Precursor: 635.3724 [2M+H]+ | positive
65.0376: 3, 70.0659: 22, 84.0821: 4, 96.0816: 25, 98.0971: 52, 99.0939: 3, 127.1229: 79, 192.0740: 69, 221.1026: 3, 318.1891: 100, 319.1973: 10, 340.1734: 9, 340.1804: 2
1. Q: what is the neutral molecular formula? C14H22F3N5
2. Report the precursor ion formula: C28H45F6N10+
3. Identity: 1-methyl-N-{[8-(trifluoromethyl)-5H,6H,7H,8H-[1,2,4]triazolo[4,3-a]pyridin-3-yl]methyl}piperidin-4-amine
4. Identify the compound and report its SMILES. CN1CCC(NCc2nnc3n2CCCC3C(F)(F)F)CC1
5. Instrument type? Bruker timsTOF Pro 2
6. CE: 60 eV
